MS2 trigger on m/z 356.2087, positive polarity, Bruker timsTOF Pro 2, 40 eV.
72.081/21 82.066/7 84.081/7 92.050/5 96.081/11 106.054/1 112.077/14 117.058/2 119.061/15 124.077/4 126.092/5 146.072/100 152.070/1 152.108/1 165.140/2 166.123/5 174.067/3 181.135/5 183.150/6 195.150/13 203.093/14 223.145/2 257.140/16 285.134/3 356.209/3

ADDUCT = [M+H]+
FORMULA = C19H25N5O2
PRECURSOR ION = C19H26N5O2+
RDBE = 10
SMILES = O=C(Cn1cc(-n2cccc2)cn1)N1CCC(C(=O)N2CCCC2)CC1
